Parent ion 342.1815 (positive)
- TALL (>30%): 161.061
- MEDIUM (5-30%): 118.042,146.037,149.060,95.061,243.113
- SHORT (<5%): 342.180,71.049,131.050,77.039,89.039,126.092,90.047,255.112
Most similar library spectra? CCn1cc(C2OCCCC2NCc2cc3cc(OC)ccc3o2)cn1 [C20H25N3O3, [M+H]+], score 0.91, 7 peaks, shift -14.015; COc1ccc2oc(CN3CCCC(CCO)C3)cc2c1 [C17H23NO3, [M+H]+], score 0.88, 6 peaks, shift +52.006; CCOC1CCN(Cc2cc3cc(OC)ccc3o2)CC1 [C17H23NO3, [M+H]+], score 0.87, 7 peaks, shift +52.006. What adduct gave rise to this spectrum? [M+H]+. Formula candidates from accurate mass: C10H25FN7O3P (+0.5 ppm), C19H23N3O3 (+0.8 ppm), C9H24FN9O2S (-4.5 ppm), C10H28N7O2PS (-6.0 ppm), C7H20F5N9O (+9.2 ppm); 42 CHNOPSFCl formulas within 10 ppm. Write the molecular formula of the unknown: C19H23N3O3. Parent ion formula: C19H24N3O3+. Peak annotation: 161.061 C10H9O2+; 149.060 C9H9O2+; 95.061 C5H7N2+. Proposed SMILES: COc1ccc2oc(CNC3CCCOC3c3cnn(C)c3)cc2c1. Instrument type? Bruker timsTOF Pro 2. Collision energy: stepped 20/40/60 eV. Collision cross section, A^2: 187.3.
